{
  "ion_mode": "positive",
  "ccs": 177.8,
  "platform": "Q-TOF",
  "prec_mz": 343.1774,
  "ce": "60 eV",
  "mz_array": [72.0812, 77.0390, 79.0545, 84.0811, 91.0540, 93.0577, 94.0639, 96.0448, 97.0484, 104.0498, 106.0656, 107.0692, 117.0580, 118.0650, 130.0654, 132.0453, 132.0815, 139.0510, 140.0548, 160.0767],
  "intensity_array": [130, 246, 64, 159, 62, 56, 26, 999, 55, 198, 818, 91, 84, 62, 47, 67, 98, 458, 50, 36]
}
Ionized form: [M+H]+. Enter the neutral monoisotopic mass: 342.1692. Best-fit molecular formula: C18H22N4O3. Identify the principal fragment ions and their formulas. 139.0510 C6H7N2O2+; 106.0656 C7H8N+; 96.0448 C5H6NO+. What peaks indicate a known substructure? 77.0390 = phenyl. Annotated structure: CCN(C(=O)NCc1cc(C)on1)C1CCN(c2ccccc2)C1=O.
